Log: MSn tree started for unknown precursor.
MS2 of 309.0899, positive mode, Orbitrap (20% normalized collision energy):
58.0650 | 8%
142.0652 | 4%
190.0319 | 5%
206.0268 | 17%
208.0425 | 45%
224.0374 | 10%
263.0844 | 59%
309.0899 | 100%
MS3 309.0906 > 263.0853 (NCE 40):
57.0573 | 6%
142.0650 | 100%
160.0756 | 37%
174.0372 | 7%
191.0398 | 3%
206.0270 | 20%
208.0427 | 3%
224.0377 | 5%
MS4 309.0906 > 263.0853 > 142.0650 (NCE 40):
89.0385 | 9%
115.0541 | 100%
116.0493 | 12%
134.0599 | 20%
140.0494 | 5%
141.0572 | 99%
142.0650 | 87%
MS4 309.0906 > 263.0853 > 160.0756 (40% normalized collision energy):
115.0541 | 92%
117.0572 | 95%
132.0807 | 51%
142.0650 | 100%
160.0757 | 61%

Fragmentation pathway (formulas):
C14H17N2O4S+ -(CH2O2)-> C13H15N2O2S+ -(C3H7NO2S)-> C10H8N+
{"adduct": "[M+H]+", "formula": "C14H16N2O4S", "smiles": "Cc1cc(S(=O)(=O)N(C)C(C)C(=O)O)c2ncccc2c1"}
